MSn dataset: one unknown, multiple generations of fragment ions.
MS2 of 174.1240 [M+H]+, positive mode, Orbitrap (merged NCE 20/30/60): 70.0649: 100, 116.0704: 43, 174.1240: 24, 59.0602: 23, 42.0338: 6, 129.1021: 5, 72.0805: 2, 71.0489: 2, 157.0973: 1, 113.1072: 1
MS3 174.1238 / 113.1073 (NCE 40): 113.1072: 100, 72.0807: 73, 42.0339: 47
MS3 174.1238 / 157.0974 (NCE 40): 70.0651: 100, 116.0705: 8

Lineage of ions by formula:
C7H16N3O2+, minus CH3NO2 gives C6H13N2+
C7H16N3O2+, minus H3N gives C7H13N2O2+
Which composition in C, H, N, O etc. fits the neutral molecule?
C7H15N3O2
Compound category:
Amino acids, peptides, and analogues
Predicted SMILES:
NC(C)=NCCCC(N)C(=O)O
Common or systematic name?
N5-(1-Iminoethyl)ornithine
